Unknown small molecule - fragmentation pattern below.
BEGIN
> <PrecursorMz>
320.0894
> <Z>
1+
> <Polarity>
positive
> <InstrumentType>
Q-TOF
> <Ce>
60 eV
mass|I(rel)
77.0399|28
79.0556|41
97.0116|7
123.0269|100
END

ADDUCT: [M+H]+
NEUTRAL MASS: 319.0813
PRECURSOR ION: C15H18N3OS2+
FRAGMENTS: 123.0269 C7H7S+, 97.0116 C5H5S+
FORMULA: C15H17N3OS2
RDBE: 9
GROUPS: amide, piperazine, thiophene, thiazole
SMILES: O=C(c1sccc1C1CC1)N1CCN(c2nccs2)CC1
